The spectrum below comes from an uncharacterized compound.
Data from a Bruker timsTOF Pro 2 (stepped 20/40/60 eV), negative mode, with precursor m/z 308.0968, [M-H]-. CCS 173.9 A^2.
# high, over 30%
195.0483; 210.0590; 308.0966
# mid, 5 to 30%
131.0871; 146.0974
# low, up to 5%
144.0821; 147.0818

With [M-H]- as the ion type, we get M = 308.0968 + 1.0073 = 309.1041.
Formula: C15H19NO4S, +1.9 ppm, RDBE 7 (one of 42 candidates at 10 ppm).
Interpretation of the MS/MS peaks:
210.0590 C10H12NO2S-, loss of C5H6O2
195.0483 C10H11O2S-, loss of C5H7NO2
131.0871 C10H11-, loss of C5H7NO4S
Which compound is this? 2-(5,6,7,8-tetrahydronaphthalene-2-sulfonamido)pent-4-enoic acid, C15H19NO4S, SMILES c12ccc(S(=O)(=O)NC(CC=C)C(=O)O)cc1CCCC2.
